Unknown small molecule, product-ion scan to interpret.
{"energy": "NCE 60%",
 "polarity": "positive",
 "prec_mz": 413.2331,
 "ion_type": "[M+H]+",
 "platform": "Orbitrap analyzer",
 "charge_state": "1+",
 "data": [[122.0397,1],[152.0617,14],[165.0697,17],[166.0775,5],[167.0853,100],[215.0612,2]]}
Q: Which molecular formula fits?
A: C26H28N4O
Q: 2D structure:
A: C1CC1c1nc(C)cc(C(=O)N2CCN(C(c3ccccc3)c3ccccc3)CC2)n1
